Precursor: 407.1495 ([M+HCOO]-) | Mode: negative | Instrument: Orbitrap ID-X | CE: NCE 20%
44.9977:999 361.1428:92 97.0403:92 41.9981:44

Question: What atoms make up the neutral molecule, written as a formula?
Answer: C18H23ClN4O2
Question: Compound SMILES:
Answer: c1(Cl)cc(NCc2nnc(CC)o2)ccc1C(=O)N1CCCCC1C
